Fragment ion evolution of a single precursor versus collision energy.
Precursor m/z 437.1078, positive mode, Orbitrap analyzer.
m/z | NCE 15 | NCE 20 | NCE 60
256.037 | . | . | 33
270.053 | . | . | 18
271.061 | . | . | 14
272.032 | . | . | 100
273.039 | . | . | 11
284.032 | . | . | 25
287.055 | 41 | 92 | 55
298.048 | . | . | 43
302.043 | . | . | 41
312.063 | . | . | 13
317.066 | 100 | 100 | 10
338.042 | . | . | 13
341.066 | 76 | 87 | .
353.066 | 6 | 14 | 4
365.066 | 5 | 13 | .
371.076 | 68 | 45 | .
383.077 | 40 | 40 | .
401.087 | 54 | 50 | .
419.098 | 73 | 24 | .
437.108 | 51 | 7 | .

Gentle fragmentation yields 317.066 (C16H13O7+) as the main ion, while stronger fragmentation makes 272.032 (C14H8O6+) the main ion.
Q: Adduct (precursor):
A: [M+H]+
Q: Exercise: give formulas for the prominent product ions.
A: 419.098 C20H19O10+, 401.087 C20H17O9+, 383.077 C20H15O8+, 371.076 C19H15O8+, 365.066 C20H13O7+, 353.066 C19H13O7+, 341.066 C18H13O7+, 338.042 C18H10O7+
Q: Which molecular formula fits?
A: C20H20O11
Q: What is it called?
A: Irisxanthone
Q: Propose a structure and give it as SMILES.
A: COc1c(O)ccc2c(=O)c3c(O)c(C4OC(CO)C(O)C(O)C4O)c(O)cc3oc12
